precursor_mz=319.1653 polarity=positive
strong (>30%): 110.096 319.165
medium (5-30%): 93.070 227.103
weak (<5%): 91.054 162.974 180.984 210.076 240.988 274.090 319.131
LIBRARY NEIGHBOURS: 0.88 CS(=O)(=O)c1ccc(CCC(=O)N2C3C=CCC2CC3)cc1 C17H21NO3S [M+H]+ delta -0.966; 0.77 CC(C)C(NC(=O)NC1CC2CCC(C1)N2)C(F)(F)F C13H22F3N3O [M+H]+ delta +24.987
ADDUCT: [M+H]+
NEUTRAL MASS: 318.1580
FORMULA: C17H22N2O4
FRAGMENTS: 227.103 C10H15N2O4+, 210.076 C10H12NO4+, 110.096 C7H12N+, 93.070 C7H9+
SMILES: COc1cc(NC(=O)N2C3C=CCC2CC3)cc(OC)c1OC
INSTRUMENT: Orbitrap ID-X
COLLISION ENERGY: NCE 20%
